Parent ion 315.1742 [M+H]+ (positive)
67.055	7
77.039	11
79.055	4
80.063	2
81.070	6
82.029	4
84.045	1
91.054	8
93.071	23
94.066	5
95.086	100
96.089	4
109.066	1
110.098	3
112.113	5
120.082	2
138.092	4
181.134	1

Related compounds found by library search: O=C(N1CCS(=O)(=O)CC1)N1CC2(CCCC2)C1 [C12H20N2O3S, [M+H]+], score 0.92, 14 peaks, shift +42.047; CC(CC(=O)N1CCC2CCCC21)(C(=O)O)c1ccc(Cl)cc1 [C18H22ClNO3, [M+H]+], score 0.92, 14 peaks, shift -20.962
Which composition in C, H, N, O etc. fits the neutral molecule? C15H26N2O3S
Identify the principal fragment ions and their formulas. 95.086 C7H11+; 93.071 C7H9+; 77.039 C6H5+
Can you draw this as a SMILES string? O=C(NCCS(=O)(=O)CC1CCC1)N1CC2CCCC2C1
Instrument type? Bruker timsTOF Pro 2
Collision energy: 60 eV
Collision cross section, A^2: 176.1
